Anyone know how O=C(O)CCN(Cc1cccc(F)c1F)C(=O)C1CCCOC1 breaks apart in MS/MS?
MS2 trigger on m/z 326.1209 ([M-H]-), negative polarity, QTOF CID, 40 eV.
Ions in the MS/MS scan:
234.0958 <2.1> / 149.0281 <100.0> = C8H4FNO- / 120.0261 <14.4> / 113.0213 <53.8> = C6H3F2- / 100.0188 <3.6> / 93.0160 <8.8>
